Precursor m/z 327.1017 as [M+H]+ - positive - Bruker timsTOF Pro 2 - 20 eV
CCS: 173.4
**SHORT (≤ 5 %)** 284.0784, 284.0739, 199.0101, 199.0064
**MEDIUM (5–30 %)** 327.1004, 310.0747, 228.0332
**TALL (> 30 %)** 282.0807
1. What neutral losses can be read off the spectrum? H3N (ammonia) to 310.0747, CH3NO (formamide (or NH3 + CO)) to 282.0807
2. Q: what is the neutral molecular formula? C14H18N2O5S
3. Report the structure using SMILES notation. COC(=O)c1ccc(S(=O)(=O)N2CCCC(C(N)=O)C2)cc1
4. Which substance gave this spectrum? methyl 4-[(3-carbamoylpiperidin-1-yl)sulfonyl]benzoate
